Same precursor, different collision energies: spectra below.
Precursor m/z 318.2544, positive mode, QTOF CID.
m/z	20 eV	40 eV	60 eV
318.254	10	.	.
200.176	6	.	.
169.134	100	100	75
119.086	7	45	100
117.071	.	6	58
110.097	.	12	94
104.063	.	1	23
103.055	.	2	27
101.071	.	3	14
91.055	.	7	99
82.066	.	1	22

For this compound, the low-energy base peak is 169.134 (C9H17N2O+) and the high-energy base peak is 119.086 (C9H11+).
Question: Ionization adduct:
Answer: [M+H]+
Question: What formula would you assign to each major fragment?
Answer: 169.134 C9H17N2O+, 119.086 C9H11+, 117.071 C9H9+, 110.097 C7H12N+, 104.063 C8H8+, 103.055 C8H7+, 101.071 C4H9N2O+, 91.055 C7H7+
Question: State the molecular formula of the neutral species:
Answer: C19H31N3O
Question: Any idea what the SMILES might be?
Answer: CNC(=O)CN1CCC(CN(C)C(C)c2cccc(C)c2)CC1
